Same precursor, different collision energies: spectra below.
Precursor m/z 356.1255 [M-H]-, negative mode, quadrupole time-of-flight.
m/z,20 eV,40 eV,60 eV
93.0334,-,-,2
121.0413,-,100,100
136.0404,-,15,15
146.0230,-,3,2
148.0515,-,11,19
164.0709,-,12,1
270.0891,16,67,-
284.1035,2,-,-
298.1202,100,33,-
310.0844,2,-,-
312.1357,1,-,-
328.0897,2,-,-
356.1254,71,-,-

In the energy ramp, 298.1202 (C16H16N3O3-) starts as the base peak and 121.0413 (C6H5N2O-) ends as it.
fragments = 298.1202 C16H16N3O3-; 270.0891 C14H12N3O3-; 164.0709 C9H10NO2-; 148.0515 C7H6N3O-; 136.0404 C7H6NO2-; 121.0413 C6H5N2O-
formula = C18H19N3O5
smiles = c1ccc(C(=O)N2CCc3ncnc(OCC)c3C2)cc1OCC(=O)O
